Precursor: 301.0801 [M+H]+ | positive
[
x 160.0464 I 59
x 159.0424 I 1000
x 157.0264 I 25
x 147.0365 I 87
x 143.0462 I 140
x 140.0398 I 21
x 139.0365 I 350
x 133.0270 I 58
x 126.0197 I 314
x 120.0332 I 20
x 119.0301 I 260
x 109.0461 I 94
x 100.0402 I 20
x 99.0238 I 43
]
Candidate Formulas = C14H15F2O3P (+0.5 ppm), C13H11F3N2O3 (+2.2 ppm), C8H14F2N4O4S (+8.1 ppm), C16H16N2S2 (-8.9 ppm), C13H17ClN2O2S (+9.7 ppm); 55 CHNOPSFCl formulas within 10 ppm
Formula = C13H11F3N2O3
Smiles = COc1cc(C(=O)NC(C)c2cc(F)c(F)c(F)c2)on1
Name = 3-methoxy-N-[1-(3,4,5-trifluorophenyl)ethyl]-1,2-oxazole-5-carboxamide
Instrument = Bruker timsTOF Pro 2
Collision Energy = 40 eV
Ccs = 166.0
